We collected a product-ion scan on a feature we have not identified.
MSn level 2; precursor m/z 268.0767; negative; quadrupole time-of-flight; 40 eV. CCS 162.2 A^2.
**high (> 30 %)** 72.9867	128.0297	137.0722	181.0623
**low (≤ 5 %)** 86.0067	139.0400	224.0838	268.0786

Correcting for [M-H]-, the parent compound comes out at 268.0767 + 1.0073 = 269.0840 Da.
Formula: C11H15N3O3S, +2.1 ppm, RDBE 6 (one of 26 candidates at 10 ppm).
Assign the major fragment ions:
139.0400 C7H7O3-, loss of C4H7N3S
128.0297 C4H6N3S-, loss of C7H8O3
Hence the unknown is CCc1nnc(NC(=O)C2CCC(C(=O)O)C2)s1, corresponding to C11H15N3O3S.
